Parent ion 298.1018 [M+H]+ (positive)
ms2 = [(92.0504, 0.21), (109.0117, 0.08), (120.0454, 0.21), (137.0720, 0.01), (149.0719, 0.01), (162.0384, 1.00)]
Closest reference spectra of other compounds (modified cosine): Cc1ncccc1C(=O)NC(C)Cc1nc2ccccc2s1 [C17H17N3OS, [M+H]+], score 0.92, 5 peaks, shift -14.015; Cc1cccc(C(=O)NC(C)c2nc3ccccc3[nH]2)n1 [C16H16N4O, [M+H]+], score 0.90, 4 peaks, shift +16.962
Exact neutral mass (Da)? 297.0936
Formulas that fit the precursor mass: C13H16FN3O2S (-0.7 ppm), C10H14F3N3O4 (+3.0 ppm), C16H15N3OS (+3.2 ppm), C12H15N3O6 (-5.3 ppm), C9H16FN3O7 (-9.1 ppm); 35 CHNOPSFCl formulas within 10 ppm
Top-ranked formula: C16H15N3OS
Sum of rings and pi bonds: 11
SMILES: Cc1ncccc1C(=O)NCCc1nc2ccccc2s1
Which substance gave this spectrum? N-[2-(1,3-benzothiazol-2-yl)ethyl]-2-methylpyridine-3-carboxamide
Which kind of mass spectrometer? Bruker timsTOF Pro 2
Energy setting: 40 eV
Collision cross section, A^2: 169.4
